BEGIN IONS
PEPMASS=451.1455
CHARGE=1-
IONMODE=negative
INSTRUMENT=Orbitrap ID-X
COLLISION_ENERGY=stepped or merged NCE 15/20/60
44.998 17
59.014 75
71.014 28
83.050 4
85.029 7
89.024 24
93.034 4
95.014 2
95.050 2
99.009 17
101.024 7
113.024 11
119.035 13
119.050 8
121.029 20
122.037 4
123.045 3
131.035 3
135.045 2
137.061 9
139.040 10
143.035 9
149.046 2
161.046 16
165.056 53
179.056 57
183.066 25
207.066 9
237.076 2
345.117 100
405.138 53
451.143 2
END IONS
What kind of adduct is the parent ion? [M+HCOO]-
Formula: C17H26O11
How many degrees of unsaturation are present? 5
Chemotaxonomic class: Lipids and lipid-like molecules > Prenol lipids > Terpene glycosides
Where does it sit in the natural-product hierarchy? Terpenoids / Monoterpenoids
Substructure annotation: ester; alcohol; glycoside
2D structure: CC(=O)OC1(C)CC(O)C2(O)C=COC(OC3OC(CO)C(O)C(O)C3O)C12
What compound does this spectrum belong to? 8-O-Acetylharpagide
